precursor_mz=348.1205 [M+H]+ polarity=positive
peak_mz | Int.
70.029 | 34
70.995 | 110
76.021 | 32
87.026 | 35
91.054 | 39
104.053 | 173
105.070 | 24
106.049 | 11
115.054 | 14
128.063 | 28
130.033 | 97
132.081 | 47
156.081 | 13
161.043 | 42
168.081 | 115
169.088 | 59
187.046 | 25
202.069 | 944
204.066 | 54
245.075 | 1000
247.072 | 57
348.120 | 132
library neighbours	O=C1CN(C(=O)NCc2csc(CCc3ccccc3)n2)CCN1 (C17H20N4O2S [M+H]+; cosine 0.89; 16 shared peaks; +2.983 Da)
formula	C17H21N3OS2
smiles	O=C(NCc1csc(CCc2ccccc2)n1)N1CCSCC1
name	N-{[2-(2-phenylethyl)-1,3-thiazol-4-yl]methyl}thiomorpholine-4-carboxamide
instrument	Bruker timsTOF Pro 2
collision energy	20/40/60 eV combined
ccs	180.4
